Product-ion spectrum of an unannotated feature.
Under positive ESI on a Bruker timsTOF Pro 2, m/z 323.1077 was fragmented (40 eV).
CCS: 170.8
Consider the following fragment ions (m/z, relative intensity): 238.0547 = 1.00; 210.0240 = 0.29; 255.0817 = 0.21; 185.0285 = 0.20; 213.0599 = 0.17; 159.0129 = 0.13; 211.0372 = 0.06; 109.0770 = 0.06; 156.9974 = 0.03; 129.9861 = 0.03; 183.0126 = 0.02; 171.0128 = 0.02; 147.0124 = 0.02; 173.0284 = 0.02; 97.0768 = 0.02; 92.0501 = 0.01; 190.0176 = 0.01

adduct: [M+H]+
formula: C15H16ClFN4O
smiles: Fc1cc(Cl)cnc1N1CCCC(c2noc(C3CC3)n2)C1
name: 5-chloro-2-[3-(5-cyclopropyl-1,2,4-oxadiazol-3-yl)piperidin-1-yl]-3-fluoropyridine
